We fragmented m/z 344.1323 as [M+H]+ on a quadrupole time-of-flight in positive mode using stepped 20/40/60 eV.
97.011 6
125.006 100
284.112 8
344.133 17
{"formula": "C19H21NO3S", "precursor_ion": "C19H22NO3S+", "smiles": "COC(=O)C1(c2ccccc2)CCN(C(=O)c2sccc2C)CC1"}
